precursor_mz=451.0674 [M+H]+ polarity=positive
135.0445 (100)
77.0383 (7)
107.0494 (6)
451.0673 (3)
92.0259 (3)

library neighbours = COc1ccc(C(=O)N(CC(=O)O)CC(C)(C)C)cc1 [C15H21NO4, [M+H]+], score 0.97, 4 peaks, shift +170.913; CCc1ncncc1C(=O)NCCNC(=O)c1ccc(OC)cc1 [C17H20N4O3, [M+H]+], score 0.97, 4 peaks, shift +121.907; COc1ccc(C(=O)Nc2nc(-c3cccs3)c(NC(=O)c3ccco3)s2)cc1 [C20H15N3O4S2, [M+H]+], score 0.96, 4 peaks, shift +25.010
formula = C20H20BrFN2O4
precursor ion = C20H21BrFN2O4+
fragments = 135.0445 C8H7O2+, 107.0494 C7H7O+, 77.0383 C6H5+
diagnostic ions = 135.0445 = methylenedioxybenzyl or methoxybenzoyl; 77.0383 = phenyl
smiles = COc1ccc(C(=O)N2CCN(C(=O)COc3ccc(Br)cc3F)CC2)cc1
instrument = Bruker timsTOF Pro 2
collision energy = stepped 20/40/60 eV
ccs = 198.3
